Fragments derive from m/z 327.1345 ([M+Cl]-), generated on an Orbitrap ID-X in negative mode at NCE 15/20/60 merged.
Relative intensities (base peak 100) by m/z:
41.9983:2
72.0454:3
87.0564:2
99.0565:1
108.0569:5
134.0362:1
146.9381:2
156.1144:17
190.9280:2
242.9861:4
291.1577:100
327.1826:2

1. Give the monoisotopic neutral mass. 292.1648
2. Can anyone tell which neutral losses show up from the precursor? ClH (hydrogen chloride) to 291.1577
3. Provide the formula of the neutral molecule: C13H20N6O2
4. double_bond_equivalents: 7
5. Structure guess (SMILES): CNC(=O)CN1CCN(C(=O)Nc2ccnnc2C)CC1
